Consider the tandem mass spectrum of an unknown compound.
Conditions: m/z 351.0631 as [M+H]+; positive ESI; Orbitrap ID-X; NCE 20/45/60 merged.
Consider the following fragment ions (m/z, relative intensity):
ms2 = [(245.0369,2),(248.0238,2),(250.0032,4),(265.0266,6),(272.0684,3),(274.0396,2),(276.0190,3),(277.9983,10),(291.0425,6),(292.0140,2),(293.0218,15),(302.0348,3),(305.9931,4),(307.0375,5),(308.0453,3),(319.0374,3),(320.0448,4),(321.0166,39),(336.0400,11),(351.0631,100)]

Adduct [M+H]+ -> M = 351.0631 - 1.0073 = 350.0558 Da
Got 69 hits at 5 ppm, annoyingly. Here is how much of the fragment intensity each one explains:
C17H15ClO6 +0.3 ppm, 100%
C10H14F4N2O5S -0.4 ppm, 98%
C16H15O7P +0.8 ppm, 100%
C15H17ClF2O3S +0.9 ppm, 97%
C14H17F2O4PS +1.4 ppm, 97%
Tie-break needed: C17H15ClO6 = C16H15O7P on fragment coverage. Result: C17H15ClO6 (+0.3 ppm, RDBE 10).
Consistent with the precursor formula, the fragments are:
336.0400 C16H13ClO6+, loss of a methyl radical (CH3)
321.0166 C15H10ClO6+, loss of C2H6
293.0218 C14H10ClO5+, loss of C3H6O
291.0425 C15H12ClO4+, loss of C2H4O2
277.9983 C13H7ClO5+, loss of C4H9O
Portions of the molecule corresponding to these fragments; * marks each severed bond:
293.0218 *C(=O)C=C(C)C1(*)Oc2c(Cl)c(OC)cc(OC)c2C1=O
Assign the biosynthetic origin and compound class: Polyketides / Aromatic polyketides
The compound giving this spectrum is Dehydrogriseofulvin, C17H15ClO6, SMILES COC1=CC(=O)C=C(C)C12Oc1c(Cl)c(OC)cc(OC)c1C2=O.
